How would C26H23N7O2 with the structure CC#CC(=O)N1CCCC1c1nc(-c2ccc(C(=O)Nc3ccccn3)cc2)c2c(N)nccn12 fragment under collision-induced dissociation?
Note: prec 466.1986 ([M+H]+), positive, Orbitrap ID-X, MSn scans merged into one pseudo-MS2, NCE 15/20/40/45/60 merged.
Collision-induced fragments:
- MAJOR, above 30% of base peak: 70.0648 [C4H8N+], 277.1322, 466.1984 [C26H24N7O2+]
- MODERATE, 5-30%: 67.0176 [C4H3O+], 96.0440 [C5H6NO+], 136.0753 [C8H10NO+], 182.0710, 246.0897, 260.1052, 261.1132 [C16H13N4+], 287.1287
- MINOR, below 5%: 309.1217
